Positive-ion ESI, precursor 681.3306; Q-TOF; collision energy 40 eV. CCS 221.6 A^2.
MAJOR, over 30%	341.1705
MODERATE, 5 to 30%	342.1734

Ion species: [2M+H]+. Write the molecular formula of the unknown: C15H19F3N6.
